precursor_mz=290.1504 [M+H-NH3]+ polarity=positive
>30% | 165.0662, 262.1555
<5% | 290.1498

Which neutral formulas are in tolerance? C15H22N4O3 (+1.6 ppm), C12H23FN4O4 (-2.2 ppm), C13H19FN8 (-6.5 ppm), C15H22F4N2 (-7.3 ppm), C15H25ClF2N2 (+7.3 ppm); 15 CHNOPSFCl formulas within 10 ppm
Which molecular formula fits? C15H22N4O3
Translate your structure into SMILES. CCCn1nc(C(=O)N(C)C2(C(N)=O)CCCC2)ccc1=O
Instrument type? Bruker timsTOF Pro 2
Energy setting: 20 eV
CCS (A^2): 167.2
